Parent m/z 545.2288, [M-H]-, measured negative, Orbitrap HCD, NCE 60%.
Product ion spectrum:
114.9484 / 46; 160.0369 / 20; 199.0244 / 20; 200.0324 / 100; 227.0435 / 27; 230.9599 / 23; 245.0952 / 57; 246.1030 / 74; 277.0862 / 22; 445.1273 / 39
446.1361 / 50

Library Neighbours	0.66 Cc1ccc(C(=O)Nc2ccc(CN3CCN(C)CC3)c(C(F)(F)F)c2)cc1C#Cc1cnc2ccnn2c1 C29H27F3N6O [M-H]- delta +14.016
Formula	C30H29F3N6O
Fragments	246.1030 C16H12N3-, 227.0435 C10H6F3N2O-, 200.0324 C9H5F3NO-
Rdbe	18
Smiles	CCc1ccc(C(=O)Nc2cc(CN3CCN(C)CC3)cc(C(F)(F)F)c2)cc1C#Cc1cnc2ccnn2c1
